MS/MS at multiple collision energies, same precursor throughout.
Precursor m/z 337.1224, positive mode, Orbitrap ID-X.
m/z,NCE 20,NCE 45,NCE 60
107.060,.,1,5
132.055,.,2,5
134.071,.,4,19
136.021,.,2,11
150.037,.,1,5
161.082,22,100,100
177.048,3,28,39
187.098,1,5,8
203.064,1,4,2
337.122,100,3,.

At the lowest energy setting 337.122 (C17H17N6S+) is the base peak; at the highest, 161.082 (C8H9N4+) is.
1. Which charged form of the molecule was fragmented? [M+H]+
2. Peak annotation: 177.048 C9H9N2S+, 161.082 C8H9N4+, 136.021 C7H6NS+
3. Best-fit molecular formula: C17H16N6S
4. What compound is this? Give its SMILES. c1ccc2c(N3CCN(c4nccn5nccc45)CC3)nsc2c1
